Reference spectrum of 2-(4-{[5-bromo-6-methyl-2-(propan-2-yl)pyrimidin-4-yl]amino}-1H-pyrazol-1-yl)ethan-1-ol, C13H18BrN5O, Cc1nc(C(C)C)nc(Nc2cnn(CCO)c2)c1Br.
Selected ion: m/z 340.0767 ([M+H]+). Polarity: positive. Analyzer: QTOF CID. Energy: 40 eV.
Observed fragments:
340.0777,100% <C13H19BrN5O+>
192.1013,34%
296.0513,28% <C11H15BrN5+>
271.0198,24%
242.0291,22%
324.0462,22% <C12H15BrN5O+>
230.0290,14% <C8H13BrN3+>
325.0535,12% <C12H16BrN5O+>
